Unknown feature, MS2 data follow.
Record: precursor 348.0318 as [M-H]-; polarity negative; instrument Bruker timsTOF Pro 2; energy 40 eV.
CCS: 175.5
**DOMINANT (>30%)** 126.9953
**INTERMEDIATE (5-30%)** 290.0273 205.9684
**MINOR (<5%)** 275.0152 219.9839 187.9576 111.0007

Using [M-H]-, the arithmetic 348.0318 + 1.0073 gives 349.0391 Da for M.
Of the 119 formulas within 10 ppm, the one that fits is C13H16ClNO6S (+1.1 ppm, RDBE 6).
Subformula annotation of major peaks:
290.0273 C11H13ClNO4S-, loss of C2H2O2
205.9684 C6H5ClNO3S-, loss of C7H10O3
187.9576 C6H3ClNO2S-, loss of C7H12O4
126.9953 C6H4ClO-, loss of C7H11NO5S
111.0007 C6H4Cl-, loss of C7H11NO6S
Compound: O=C(O)CNS(=O)(=O)c1cc(Cl)ccc1OCC1CCOC1; Formula: C13H16ClNO6S
Any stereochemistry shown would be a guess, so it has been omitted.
